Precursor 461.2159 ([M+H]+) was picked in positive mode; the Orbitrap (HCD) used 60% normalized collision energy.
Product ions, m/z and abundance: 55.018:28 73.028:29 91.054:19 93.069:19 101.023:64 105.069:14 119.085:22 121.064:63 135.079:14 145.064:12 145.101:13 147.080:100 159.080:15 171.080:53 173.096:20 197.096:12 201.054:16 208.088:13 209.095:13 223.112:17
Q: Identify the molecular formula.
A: C25H32O8
Q: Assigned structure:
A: CC12C=CC(=O)C=C1CCC1C2C(O)CC2(C)C1CCC2(O)C(=O)COC(=O)CCC(=O)O
Q: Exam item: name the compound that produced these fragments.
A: Prednisolone hemisuccinate
